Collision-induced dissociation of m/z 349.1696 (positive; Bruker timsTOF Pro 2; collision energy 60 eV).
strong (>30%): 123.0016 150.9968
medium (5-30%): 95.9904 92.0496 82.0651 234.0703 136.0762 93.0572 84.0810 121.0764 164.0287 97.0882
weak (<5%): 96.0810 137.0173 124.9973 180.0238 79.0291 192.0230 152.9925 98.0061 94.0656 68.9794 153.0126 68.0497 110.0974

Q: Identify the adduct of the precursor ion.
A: [M+H]+
Q: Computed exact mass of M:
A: 348.1620
Q: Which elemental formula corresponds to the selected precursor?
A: C17H25N4O2S+
Q: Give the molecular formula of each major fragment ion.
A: 234.0703 C11H12N3OS+, 150.9968 C6H3N2OS+, 136.0762 C8H10NO+, 123.0016 C5H3N2S+, 93.0572 C6H7N+, 92.0496 C6H6N+, 84.0810 C5H10N+, 82.0651 C5H8N+
Q: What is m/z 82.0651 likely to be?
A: C5H8N+
Q: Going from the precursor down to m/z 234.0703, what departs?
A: C6H13NO
Q: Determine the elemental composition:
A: C17H24N4O2S
Q: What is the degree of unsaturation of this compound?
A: 8
Q: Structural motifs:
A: amide, tertiary amine, morpholine, pyrrolidine, imidazole, thiazole
Q: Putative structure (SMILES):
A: CC1CN(CC2CCCN2C(=O)c2csc3cncn23)CC(C)O1
